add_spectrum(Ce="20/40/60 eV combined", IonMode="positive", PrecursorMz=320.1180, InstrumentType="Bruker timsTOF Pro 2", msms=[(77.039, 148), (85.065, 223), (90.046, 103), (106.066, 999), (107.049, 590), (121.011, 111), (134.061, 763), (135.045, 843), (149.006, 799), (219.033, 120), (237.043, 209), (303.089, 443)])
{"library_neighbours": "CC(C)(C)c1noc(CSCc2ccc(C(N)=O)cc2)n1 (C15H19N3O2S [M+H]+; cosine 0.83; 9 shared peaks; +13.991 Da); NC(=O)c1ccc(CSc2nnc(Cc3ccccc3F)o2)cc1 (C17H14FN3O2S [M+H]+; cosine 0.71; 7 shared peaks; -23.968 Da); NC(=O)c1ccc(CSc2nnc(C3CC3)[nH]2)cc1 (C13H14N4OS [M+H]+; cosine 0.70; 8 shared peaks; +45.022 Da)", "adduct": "[M+H]+", "formula": "C14H17N5O2S", "smiles": "NC(=O)c1ccc(CSc2nnnn2C2CCOCC2)cc1", "name": "4-({[1-(oxan-4-yl)-1H-1,2,3,4-tetrazol-5-yl]sulfanyl}methyl)benzamide"}
